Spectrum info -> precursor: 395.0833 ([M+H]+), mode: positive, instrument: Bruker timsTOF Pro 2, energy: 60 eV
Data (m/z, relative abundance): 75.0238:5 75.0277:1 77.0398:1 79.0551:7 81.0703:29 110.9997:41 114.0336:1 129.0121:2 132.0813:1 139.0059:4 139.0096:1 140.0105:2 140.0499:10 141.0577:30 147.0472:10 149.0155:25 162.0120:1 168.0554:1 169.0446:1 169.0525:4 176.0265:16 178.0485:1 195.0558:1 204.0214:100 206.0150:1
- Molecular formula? C18H19ClN2O4S
- Structure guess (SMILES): O=C(NCC1CCS(=O)(=O)CC1)c1cccc(Oc2ccc(Cl)cc2)n1
